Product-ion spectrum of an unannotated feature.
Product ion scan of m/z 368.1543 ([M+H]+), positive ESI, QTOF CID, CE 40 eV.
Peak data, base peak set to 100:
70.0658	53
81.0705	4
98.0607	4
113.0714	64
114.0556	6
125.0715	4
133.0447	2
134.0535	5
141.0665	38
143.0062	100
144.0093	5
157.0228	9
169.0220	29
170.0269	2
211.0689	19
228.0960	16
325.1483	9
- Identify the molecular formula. C18H23ClFN3O2
- Can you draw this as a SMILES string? NC(=O)N1CCCC1C(=O)NCC1(c2cccc(Cl)c2F)CCCC1
